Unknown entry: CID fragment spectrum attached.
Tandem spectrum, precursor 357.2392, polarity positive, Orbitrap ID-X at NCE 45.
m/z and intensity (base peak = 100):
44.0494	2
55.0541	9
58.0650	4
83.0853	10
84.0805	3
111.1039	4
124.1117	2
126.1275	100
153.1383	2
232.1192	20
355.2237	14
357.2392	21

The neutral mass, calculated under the [M+H]+ assumption, is 357.2392 - 1.0073 = 356.2319 Da.
A 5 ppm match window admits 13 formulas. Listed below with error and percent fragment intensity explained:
C19H36N2S2 -0.2 ppm, 88%
C19H28N6O -1.5 ppm, 100%
C11H30ClFN10 -2.3 ppm, 98%
C16H29FN6O2 -4.7 ppm, 88%
Best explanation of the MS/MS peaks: C19H28N6O (-1.5 ppm, RDBE 9).
Explained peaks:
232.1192 C11H14N5O+, loss of C8H15N
126.1275 C8H16N+, loss of C11H13N5O
111.1039 C7H13N+, loss of C12H16N5O
83.0853 C6H11+, loss of C13H18N6O
58.0650 C3H8N+, loss of C16H21N5O
55.0541 C4H7+, loss of C15H22N6O
Putative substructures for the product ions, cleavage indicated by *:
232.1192 *c1nc(N)nc(Nc2ccc(OCC)cc2)n1
126.1275 *CN1CC(C)CC(C)C1
111.1039 *N1CC(C)CC(C)C1
Final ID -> CCOc1ccc(Nc2nc(N)nc(CN3CC(C)CC(C)C3)n2)cc1 | C19H28N6O
